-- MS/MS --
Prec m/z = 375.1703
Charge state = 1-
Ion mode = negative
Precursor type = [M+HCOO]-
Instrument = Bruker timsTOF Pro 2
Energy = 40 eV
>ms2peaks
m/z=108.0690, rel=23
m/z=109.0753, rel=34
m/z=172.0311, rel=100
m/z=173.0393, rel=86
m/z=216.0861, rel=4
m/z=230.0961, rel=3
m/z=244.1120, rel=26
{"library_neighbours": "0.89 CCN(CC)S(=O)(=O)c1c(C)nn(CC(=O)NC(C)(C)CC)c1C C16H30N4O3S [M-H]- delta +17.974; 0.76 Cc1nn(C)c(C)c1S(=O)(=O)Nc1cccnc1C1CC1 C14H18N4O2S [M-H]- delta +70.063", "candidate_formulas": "C14H26N4O3S (-1.4 ppm), C22H22N2O (-3.4 ppm), C17H22N4O3 (+8.8 ppm); 37 CHNOPSFCl formulas within 10 ppm", "formula": "C14H26N4O3S", "precursor_ion": "C15H27N4O5S-", "fragments": "173.0393 C6H9N2O2S-; 172.0311 C6H8N2O2S-; 109.0753 C6H9N2-", "smiles": "CCN(CC)S(=O)(=O)c1c(C)nn(CC(=O)NC(C)C)c1C"}
